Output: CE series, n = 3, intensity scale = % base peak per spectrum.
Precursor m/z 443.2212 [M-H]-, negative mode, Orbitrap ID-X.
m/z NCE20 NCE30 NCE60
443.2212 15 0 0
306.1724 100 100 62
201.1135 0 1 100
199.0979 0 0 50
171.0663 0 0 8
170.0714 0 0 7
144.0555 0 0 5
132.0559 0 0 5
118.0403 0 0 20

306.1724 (C18H20N5-) is most intense at low collision energy but is overtaken by 201.1135 (C11H13N4-) at high collision energy.
Formula	C25H28N6O2
Smiles	Cc1onc(C)c1CC(=O)N1CCCC2(C1)Nc1cccnc1N=C2NCc1ccccc1
